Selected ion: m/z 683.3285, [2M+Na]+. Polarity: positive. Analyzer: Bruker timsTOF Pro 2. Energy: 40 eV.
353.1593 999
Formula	C17H22N4O3
